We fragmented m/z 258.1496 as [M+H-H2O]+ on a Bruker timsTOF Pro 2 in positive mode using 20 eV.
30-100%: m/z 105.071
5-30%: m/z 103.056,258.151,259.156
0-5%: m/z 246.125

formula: C16H21NO3
smiles: C1C(C(=O)O)CCCC1C(=O)NCc1cccc(C)c1
name: 3-{[(3-methylphenyl)methyl]carbamoyl}cyclohexane-1-carboxylic acid
